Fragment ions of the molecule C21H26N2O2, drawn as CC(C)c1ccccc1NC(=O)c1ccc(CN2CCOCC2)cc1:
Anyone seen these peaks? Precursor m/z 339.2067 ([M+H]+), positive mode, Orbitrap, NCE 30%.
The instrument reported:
strong (>30%): 119.0488 [C8H7O+] 252.1383 [C17H18NO+] 234.1278 [C17H16N+]
medium (5-30%): 339.2067 [C21H27N2O2+] 218.1174 190.1225 [C12H16NO+] 160.0754 [C10H10NO+] 105.0695 [C8H9+] 86.0596 [C4H8NO+]
weak (<5%): 91.0539 [C7H7+] 210.0915 [C14H12NO+] 219.1046 [C16H13N+] 190.0863 [C11H12NO2+] 182.0964 [C13H12N+]
